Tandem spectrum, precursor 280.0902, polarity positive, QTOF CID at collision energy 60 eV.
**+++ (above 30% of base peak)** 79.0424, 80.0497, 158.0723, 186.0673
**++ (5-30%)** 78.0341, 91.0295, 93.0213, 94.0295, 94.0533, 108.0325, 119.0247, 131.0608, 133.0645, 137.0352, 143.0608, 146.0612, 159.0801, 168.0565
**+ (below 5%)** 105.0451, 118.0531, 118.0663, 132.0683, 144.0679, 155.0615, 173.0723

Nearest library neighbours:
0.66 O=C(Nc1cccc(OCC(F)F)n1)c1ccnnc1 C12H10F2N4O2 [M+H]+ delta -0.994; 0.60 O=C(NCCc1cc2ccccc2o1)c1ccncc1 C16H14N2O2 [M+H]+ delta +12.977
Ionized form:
[M+H]+
MolecularFormula:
C13H11F2N3O2
Annotate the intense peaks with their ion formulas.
155.0615 C7H8FN2O+; 137.0352 C6H5N2O2+; 105.0451 C6H5N2+; 93.0213 C5H3NO+; 91.0295 C5H3N2+; 80.0497 C5H6N+; 78.0341 C5H4N+
Which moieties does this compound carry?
amide; pyridine
Chemical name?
N-[6-(2,2-difluoroethoxy)pyridin-2-yl]pyridine-4-carboxamide
Propose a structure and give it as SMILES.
FC(F)COc1cccc(NC(=O)c2ccncc2)n1
